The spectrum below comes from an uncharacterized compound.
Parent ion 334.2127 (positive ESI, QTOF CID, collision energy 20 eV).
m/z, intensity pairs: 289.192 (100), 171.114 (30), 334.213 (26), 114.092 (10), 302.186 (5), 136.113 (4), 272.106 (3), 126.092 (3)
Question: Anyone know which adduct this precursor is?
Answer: [M+H]+
Question: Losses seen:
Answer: CH3NO (formamide (or NH3 + CO)) to 289.192
Question: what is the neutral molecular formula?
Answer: C18H27N3O3
Question: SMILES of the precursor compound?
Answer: COCC1(C(N)=O)CCCN1CC(=O)N(C)Cc1ccccc1C
